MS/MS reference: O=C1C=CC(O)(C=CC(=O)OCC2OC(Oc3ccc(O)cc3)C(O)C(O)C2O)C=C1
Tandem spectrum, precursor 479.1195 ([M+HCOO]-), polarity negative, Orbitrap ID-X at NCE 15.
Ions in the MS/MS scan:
109.0297 2
161.0245 11
179.0350 8
323.0757 20
433.1124 100
